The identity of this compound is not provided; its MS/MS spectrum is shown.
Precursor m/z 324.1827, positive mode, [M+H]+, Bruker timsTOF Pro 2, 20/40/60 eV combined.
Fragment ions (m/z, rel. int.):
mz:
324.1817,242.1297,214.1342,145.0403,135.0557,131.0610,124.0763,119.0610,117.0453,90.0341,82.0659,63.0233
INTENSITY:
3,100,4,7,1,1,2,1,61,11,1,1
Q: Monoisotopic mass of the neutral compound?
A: 323.1746
Q: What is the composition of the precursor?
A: C18H22N5O+
Q: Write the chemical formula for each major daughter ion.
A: 242.1297 C14H16N3O+, 214.1342 C13H16N3+, 145.0403 C8H5N2O+, 117.0453 C7H5N2+, 90.0341 C6H4N+
Q: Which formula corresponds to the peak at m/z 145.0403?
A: C8H5N2O+
Q: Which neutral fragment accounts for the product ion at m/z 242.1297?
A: C4H6N2
Q: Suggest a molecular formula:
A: C18H21N5O
Q: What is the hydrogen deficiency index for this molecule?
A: 11
Q: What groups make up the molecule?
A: amide; nitrile; pyridine; piperidine; pyrazole
Q: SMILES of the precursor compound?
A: Cc1cnn(CC2CCCCN2C(=O)c2ccc(C#N)c(C)n2)c1
Q: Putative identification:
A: 2-methyl-6-{2-[(4-methyl-1H-pyrazol-1-yl)methyl]piperidine-1-carbonyl}pyridine-3-carbonitrile
